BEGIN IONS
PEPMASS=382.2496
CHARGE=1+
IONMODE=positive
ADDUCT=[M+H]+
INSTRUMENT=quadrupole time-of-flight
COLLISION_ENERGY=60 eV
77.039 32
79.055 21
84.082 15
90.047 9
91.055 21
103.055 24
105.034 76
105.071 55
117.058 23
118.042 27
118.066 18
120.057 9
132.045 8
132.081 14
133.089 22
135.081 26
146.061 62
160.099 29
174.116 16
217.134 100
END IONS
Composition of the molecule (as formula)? C23H31N3O2. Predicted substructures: amide; methoxy; tertiary amine; aniline nitrogen; benzene ring; piperazine. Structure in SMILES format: CCN1CCN(c2ccc(C(=O)N(C)CCc3ccccc3OC)cc2)CC1. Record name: 4-(4-ethylpiperazin-1-yl)-N-[2-(2-methoxyphenyl)ethyl]-N-methylbenzamide.
